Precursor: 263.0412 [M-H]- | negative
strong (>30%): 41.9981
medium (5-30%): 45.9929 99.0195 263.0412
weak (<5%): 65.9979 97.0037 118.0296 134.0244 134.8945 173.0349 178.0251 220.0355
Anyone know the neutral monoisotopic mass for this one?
264.0495
Anyone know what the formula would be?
C10H8N4O5
Annotate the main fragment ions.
178.0251 C7H4N3O3-; 99.0195 C3H3N2O2-; 45.9929 NO2-; 41.9981 CNO-
Any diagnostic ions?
41.9981 = cyanate
What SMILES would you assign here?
O=C1CN(N=CC=Cc2ccc([N+](=O)[O-])o2)C(=O)N1
Name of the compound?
Furagin
Instrument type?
Orbitrap ID-X, MSn scans merged into one pseudo-MS2
CE:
stepped or merged NCE 20/30/40/60
